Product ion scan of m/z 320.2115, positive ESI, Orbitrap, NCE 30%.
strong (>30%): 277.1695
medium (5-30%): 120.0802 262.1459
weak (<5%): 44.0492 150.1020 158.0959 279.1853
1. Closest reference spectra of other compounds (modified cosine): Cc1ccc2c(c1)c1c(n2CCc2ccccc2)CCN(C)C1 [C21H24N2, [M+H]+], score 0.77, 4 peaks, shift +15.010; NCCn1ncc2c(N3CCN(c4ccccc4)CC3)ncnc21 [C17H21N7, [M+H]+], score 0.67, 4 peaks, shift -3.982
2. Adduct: [M+H]+
3. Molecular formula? C21H25N3
4. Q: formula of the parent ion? C21H26N3+
5. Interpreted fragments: 277.1695 C19H21N2+; 262.1459 C18H18N2+; 120.0802 C8H10N+
6. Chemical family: Indoles and derivatives / N-alkylindoles
7. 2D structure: c12cc(C)ccc1n(CCc1ccc(C)nc1)c1c2CN(C)CC1
8. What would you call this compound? Dimebolin
